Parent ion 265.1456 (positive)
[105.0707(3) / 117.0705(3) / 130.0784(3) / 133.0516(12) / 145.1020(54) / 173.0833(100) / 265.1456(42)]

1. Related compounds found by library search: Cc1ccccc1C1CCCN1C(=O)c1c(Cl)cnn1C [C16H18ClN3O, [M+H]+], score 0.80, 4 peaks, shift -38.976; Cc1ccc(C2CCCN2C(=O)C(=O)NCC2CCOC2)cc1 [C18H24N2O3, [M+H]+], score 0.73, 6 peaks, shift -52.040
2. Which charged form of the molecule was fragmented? [M+H]+
3. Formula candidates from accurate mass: C13H25FS2 (+0.6 ppm), C16H16N4 (+3.1 ppm), C11H22FN2O2P (-7.5 ppm); 14 CHNOPSFCl formulas within 10 ppm
4. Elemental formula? C16H16N4
5. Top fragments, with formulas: 173.0833 C9H9N4+, 145.1020 C11H13+, 133.0516 C6H5N4+, 117.0705 C9H9+, 105.0707 C8H9+
6. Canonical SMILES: C1(c2ccccc2C)CCCN1c1cnc(C#N)cn1
7. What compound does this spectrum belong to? 5-[2-(2-methylphenyl)pyrrolidin-1-yl]pyrazine-2-carbonitrile
8. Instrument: Bruker timsTOF Pro 2
9. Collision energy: 20 eV
10. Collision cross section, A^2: 164.2
